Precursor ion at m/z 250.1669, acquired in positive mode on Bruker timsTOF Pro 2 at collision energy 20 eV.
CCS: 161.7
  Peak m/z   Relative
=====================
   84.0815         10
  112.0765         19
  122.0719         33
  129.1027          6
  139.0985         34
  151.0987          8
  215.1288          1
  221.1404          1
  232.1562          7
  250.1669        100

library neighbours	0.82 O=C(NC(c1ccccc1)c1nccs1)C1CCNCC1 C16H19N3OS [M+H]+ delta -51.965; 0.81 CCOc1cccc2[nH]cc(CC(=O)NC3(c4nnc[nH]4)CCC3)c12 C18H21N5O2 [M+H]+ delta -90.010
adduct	[M+H]+
neutral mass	249.1590
formula	C12H19N5O
fragments	139.0985 C6H11N4+; 122.0719 C6H8N3+; 84.0815 C5H10N+
smiles	CN(C)CC1CCN(c2ccc(C(N)=O)nn2)C1
name	6-{3-[(dimethylamino)methyl]pyrrolidin-1-yl}pyridazine-3-carboxamide
